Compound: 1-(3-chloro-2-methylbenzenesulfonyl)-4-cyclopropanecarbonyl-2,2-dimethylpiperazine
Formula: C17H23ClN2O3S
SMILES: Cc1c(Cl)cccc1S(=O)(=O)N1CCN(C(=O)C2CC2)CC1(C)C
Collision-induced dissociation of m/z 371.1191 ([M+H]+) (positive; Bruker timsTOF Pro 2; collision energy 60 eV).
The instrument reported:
s (>30%):
125.0159 [C7H6Cl+]
m (5-30%):
84.0823 [C5H10N+] / 69.0349 [C4H5O+] / 89.0394 [C7H5+]
w (<5%):
98.0962 [C6H12N+] / 99.0001 / 188.9781 [C7H6ClO2S+] / 166.1238 [C10H16NO+] / 68.0503 [C4H6N+] / 70.0667 [C4H8N+]
Ion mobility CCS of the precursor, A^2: 180.6
